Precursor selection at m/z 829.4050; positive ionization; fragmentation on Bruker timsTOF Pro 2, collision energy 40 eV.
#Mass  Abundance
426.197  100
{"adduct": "[2M+Na]+", "neutral_mass": "403.2071", "formula": "C22H27F2N3O2", "rdbe": "10"}
